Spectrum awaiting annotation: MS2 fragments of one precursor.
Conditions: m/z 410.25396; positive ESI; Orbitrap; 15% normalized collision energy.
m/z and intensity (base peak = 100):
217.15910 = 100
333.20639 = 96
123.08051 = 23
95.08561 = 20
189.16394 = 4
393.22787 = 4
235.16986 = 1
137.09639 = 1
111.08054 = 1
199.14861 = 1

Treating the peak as [M+NH4]+ leaves a neutral of 410.25396 - 18.0338 = 392.2201 Da.
Against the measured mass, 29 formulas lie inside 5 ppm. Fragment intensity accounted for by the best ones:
C22H32O6 +0.6 ppm, 100%
C23H36OS2 -1.6 ppm, 61%
C13H26F2N10O2 -1.8 ppm, 62%
The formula C22H32O6 best accounts for the observed fragments, at +0.6 ppm and RDBE 7.
Product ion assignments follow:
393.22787 C22H33O6+, loss of ammonia from the adduct (H3N)
333.20639 C20H29O4+, loss of C2H7NO2
217.15910 C15H21O+, loss of C7H15NO5
189.16394 C14H21+, loss of C8H15NO6
123.08051 C8H11O+, loss of C14H25NO5
95.08561 C7H11+, loss of C15H25NO6
Fragment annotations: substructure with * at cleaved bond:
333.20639 *C1(C)C(OC(=O)C2(C)OC2C)CCC2(C)CC(=O)C(=C(C)C)CC21
217.15910 *C1CCC2(C)CC(=O)C(=C(C)C)CC2C1(*)C
Compound: C(C)(C)=C1CC2C(C)(CCC(OC(=O)C3(C)OC3C)C2(C)OC(C)=O)CC1=O; Formula: C22H32O6
Which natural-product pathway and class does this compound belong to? Terpenoids > Sesquiterpenoids
The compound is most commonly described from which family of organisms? Asteraceae
